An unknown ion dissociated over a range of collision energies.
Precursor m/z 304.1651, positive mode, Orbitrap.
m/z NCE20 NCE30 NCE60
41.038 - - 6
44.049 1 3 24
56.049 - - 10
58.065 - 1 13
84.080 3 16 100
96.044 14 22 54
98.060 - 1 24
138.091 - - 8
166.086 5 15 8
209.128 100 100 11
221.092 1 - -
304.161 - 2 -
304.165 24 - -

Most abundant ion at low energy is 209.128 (C11H17N2O2+); at high energy it is 84.080 (C5H10N+).
ADDUCT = [M+H]+
FRAGMENTS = 209.128 C11H17N2O2+, 166.086 C9H12NO2+, 98.060 C5H8NO+, 96.044 C5H6NO+, 84.080 C5H10N+, 58.065 C3H8N+, 44.049 C2H6N+
FORMULA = C16H21N3O3
SMILES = CN1CC(C(=O)N2CCC(Oc3ccccn3)CC2)CC1=O
